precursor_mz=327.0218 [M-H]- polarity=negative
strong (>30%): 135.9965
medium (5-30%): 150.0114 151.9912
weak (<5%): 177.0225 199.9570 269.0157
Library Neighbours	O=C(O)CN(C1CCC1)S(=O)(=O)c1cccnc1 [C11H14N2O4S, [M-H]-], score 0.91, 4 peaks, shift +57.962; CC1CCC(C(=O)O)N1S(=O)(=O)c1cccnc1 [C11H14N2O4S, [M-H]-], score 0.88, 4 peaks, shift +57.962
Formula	C13H13ClN2O4S
Precursor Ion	C13H12ClN2O4S-
Smiles	N#Cc1cc(Cl)ccc1S(=O)(=O)N(CC(=O)O)C1CCC1
Name	2-(N-cyclobutyl-4-chloro-2-cyanobenzenesulfonamido)acetic acid
Instrument	Bruker timsTOF Pro 2
Collision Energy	40 eV
Ccs	169.3
